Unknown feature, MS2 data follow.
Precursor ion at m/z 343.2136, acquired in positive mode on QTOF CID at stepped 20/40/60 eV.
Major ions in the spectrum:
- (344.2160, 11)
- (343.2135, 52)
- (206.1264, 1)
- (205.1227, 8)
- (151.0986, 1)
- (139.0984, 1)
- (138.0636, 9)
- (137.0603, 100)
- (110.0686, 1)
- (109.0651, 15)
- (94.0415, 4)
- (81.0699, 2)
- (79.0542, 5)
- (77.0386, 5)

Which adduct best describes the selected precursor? [M+H]+. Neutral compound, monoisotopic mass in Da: 342.2056. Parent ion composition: C19H27N4O2+. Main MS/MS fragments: 205.1227 C13H17O2+, 137.0603 C8H9O2+, 109.0651 C7H9O+, 94.0415 C4H4N3+, 79.0542 C6H7+, 77.0386 C6H5+. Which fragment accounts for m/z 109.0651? C7H9O+. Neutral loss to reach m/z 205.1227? C6H10N4. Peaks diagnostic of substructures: 77.0386 = phenyl. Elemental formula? C19H26N4O2. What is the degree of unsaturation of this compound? 9. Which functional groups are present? methoxy, benzene ring, pyrimidine. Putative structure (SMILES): COc1ccc(CNc2ccnc(N(C)C)n2)c(OC2CCCC2)c1.
